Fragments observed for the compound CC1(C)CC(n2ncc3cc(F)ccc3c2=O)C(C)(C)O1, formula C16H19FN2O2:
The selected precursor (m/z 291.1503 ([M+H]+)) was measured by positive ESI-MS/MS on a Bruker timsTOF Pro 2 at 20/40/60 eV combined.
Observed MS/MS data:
high, > 30 %:
109.102 [C8H13+], 165.047 [C8H6FN2O+], 273.140 [C16H18FN2O+]
mid, 5–30 %:
122.041, 136.033, 148.025, 217.078 [C12H10FN2O+], 291.151 [C16H20FN2O2+]
CCS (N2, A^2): 163.7
